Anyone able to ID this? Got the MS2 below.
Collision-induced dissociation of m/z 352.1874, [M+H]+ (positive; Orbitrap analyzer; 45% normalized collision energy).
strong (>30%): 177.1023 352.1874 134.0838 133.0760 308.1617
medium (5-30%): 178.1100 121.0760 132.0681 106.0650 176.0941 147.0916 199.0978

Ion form [M+H]+; neutral M computed as 352.1874 - 1.0073 = 351.1801.
Tolerance 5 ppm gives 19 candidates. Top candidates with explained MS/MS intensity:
C18H29N3S2 -0.5 ppm, 43%
C18H21N7O -1.8 ppm, 100%
C13H21F4N7 +1.9 ppm, 54%
C17H25N3O5 +2.0 ppm, 96%
C18H21N7O explains the most fragment signal, so it is taken as the formula (-1.8 ppm, 12 rings plus double bonds).
Reading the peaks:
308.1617 C16H18N7+, loss of C2H4O
178.1100 C10H14N2O+, loss of C8H8N5
177.1023 C10H13N2O+, loss of C8H9N5
147.0916 C9H11N2+, loss of C9H11N5O
134.0838 C8H10N2+, loss of C10H12N5O
133.0760 C8H9N2+, loss of C10H13N5O
132.0681 C8H8N2+, loss of C10H14N5O
121.0760 C7H9N2+, loss of C11H13N5O
Pieces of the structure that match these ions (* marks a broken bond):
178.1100 *Cc1ccnc(N2CCOCC2)c1
177.1023 *Cc1ccnc(N2CCOCC2)c1
Spectrum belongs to 6-(4-methyl-1H-pyrazol-1-yl)-N-{[2-(morpholin-4-yl)pyridin-4-yl]methyl}pyrimidin-4-amine (C18H21N7O); structure given as Cc1cnn(-c2cc(NCc3ccnc(N4CCOCC4)c3)ncn2)c1.
